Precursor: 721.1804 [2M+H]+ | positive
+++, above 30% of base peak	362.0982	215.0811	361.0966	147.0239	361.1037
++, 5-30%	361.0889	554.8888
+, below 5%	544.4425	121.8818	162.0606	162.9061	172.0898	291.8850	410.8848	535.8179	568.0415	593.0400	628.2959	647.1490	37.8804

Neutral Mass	360.0868
Formula	C14H15F3N4O2S
Smiles	Cn1cc(S(=O)(=O)N2CCN(CC(F)(F)F)c3ccccc32)cn1
Instrument	Bruker timsTOF Pro 2
Collision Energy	20/40/60 eV combined
Ccs	235.1
